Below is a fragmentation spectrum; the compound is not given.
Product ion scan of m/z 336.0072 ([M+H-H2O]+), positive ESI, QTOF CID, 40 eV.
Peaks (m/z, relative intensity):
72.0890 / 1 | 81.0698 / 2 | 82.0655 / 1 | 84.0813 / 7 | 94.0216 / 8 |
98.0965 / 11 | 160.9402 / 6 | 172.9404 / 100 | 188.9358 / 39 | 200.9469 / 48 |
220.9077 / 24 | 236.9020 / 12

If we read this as [M+H-H2O]+, the neutral should be 336.0072 + 17.0033 = 353.0105 Da.
Elemental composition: C12H17BrFNO3S, +2.4 ppm, RDBE 4.
How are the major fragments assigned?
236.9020 C6H3BrFO2S+, loss of C6H13N
220.9077 C6H3BrFOS+, loss of C6H13NO
172.9404 C6H3BrF+, loss of C6H13NO2S
98.0965 C6H12N+, loss of C6H4BrFO2S
94.0216 C6H3F+, loss of C6H13BrNO2S
For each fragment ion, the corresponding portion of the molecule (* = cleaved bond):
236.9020 *S(=O)(=O)c1ccc(F)cc1Br
172.9404 *c1ccc(F)cc1Br
98.0965 *N(CC)CC(*)(C)C
94.0216 *c1ccc(F)cc1*
Annotated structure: 2-bromo-N-ethyl-4-fluoro-N-(2-hydroxy-2-methylpropyl)benzene-1-sulfonamide (C12H17BrFNO3S), CCN(CC(C)(C)O)S(=O)(=O)c1ccc(F)cc1Br
